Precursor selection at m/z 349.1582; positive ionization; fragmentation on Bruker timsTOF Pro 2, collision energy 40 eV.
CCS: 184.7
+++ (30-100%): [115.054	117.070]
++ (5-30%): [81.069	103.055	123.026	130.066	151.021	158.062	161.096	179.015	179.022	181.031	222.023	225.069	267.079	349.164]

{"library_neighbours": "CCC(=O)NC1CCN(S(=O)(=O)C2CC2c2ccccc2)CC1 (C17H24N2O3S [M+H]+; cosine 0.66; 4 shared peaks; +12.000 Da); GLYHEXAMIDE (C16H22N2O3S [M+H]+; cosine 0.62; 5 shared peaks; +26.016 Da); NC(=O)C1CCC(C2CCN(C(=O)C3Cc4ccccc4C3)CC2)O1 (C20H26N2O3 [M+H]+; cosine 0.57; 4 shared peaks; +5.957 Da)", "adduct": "[M+H]+", "candidate_formulas": "C18H24N2O3S (+0.5 ppm), C15H28ClF3OS (+2.2 ppm), C15H23ClF2N4O (-5.5 ppm), C15H28N2O3S2 (-9.2 ppm); 65 CHNOPSFCl formulas within 10 ppm", "formula": "C18H24N2O3S", "fragments": "130.066 C9H8N+, 117.070 C9H9+, 115.054 C9H7+", "rdbe": "8", "groups": "amide; sulfonamide; benzene ring", "smiles": "CN(C)S(=O)(=O)c1cccc2c1CCN(C(=O)CC1C=CCC1)C2"}
